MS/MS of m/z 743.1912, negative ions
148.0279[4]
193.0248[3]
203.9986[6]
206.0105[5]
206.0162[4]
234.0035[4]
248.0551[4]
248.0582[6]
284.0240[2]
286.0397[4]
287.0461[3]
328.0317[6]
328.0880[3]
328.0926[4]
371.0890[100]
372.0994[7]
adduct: [2M-H]-
formula: C18H17ClN4O3
groups: amide, benzene ring, pyridine, pyrimidine, aryl chloride
smiles: CCCN(Cc1nc2cc(Cl)ccc2c(=O)[nH]1)C(=O)c1cc[nH]c(=O)c1
instrument: Bruker timsTOF Pro 2
collision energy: 60 eV
ccs: 267.0
